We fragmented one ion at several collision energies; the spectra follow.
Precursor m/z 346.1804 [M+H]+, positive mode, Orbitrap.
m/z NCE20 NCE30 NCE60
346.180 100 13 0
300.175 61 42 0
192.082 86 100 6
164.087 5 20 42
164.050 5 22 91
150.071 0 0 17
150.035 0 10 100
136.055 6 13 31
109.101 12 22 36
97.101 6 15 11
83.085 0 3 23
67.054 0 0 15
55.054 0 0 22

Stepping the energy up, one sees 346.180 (C20H25FNO3+) lose its lead to 150.035 (C8H5FNO+).
formula: C20H24FNO3
smiles: CC1CCc2cc(F)ccc2N1C(=O)C12CCC(C)(C(=O)O1)C2(C)C
